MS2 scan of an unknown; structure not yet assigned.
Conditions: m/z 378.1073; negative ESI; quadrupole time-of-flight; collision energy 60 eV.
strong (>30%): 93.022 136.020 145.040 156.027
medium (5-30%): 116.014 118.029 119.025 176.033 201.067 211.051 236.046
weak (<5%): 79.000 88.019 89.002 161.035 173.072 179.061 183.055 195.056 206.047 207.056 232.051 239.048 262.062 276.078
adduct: [M-H]-
formula: C18H16F3N3O3
smiles: O=C(Nc1ccccc1C(=O)NC1CC1)c1ccnc(OCC(F)(F)F)c1
name: N-[2-(cyclopropylcarbamoyl)phenyl]-2-(2,2,2-trifluoroethoxy)pyridine-4-carboxamide
